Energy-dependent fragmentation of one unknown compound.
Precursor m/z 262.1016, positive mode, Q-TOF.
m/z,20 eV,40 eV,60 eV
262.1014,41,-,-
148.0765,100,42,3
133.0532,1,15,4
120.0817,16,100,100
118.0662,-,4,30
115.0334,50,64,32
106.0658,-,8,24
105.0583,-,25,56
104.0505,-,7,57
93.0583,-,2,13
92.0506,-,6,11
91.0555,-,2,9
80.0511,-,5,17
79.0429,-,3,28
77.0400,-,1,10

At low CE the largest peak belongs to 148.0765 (C9H10NO+); by high CE, 120.0817 (C8H10N+) is largest.
1. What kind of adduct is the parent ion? [M+H]+
2. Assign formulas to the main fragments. 148.0765 C9H10NO+, 133.0532 C8H7NO+, 120.0817 C8H10N+, 118.0662 C8H8N+, 115.0334 C4H7N2S+, 106.0658 C7H8N+, 105.0583 C7H7N+, 104.0505 C7H6N+
3. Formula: C13H15N3OS
4. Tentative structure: Cc1csc(NC(=O)CC(C)c2ccncc2)n1
5. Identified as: N-(4-methyl-1,3-thiazol-2-yl)-3-(pyridin-4-yl)butanamide
